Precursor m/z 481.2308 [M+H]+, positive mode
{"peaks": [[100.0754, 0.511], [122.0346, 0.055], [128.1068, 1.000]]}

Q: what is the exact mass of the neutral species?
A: 480.2234
Q: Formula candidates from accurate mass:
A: C23H28N8O4 (+0.4 ppm), C19H32F3N6O3P (+2.0 ppm), C29H37O2PS (-3.5 ppm), C22H31F2N6O2P (+4.4 ppm); 117 CHNOPSFCl formulas within 5 ppm
Q: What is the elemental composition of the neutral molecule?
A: C23H28N8O4
Q: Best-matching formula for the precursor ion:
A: C23H29N8O4+
Q: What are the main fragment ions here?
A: 128.1068 C7H14NO+, 122.0346 C5H4N3O+, 100.0754 C5H10NO+
Q: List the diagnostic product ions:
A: 100.0754 = methylene-morpholinium
Q: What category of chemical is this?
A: Benzodiazines
Q: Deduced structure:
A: COc1c(OCCCN2CCOCC2)ccc2c3n(c(=NC(=O)c4cnc(N)nc4)nc12)CCN3
Q: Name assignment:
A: Copanlisib
Q: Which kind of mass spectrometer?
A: Orbitrap ID-X
Q: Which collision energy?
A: NCE 60%
